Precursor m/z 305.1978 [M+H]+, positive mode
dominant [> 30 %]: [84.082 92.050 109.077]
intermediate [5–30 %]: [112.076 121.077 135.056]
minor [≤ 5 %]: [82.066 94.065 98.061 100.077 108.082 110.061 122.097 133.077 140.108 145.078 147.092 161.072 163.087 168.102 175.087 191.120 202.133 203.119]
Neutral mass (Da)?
304.1899
Formula:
C16H24N4O2
MS2 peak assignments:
109.077 C6H9N2+, 92.050 C6H6N+, 84.082 C5H10N+
Canonical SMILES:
C1C(C(=O)Nc2cccc(C)n2)CCCN1C(=O)C(C)CN
Which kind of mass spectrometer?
Bruker timsTOF Pro 2
Which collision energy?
60 eV
Collision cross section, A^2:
170.8
